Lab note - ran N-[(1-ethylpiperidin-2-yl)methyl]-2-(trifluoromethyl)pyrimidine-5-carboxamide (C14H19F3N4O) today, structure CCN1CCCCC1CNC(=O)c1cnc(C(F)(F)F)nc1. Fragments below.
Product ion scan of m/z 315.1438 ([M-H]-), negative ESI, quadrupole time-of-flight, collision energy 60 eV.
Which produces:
> 30 %: 147.0171
5–30 %: 68.9947; 120.0041
Ion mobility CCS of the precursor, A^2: 183.9
